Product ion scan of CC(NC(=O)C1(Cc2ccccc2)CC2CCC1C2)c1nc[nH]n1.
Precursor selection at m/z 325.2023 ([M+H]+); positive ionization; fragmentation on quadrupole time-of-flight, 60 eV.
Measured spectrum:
<m_z>91.0546 117.0707 143.0861 81.0703 128.0625 115.0549 79.0548 129.0696 105.0705 77.0391 127.0543 96.0564</m_z>
<i>100 43 24 22 21 17 16 14 13 5 3 3</i>
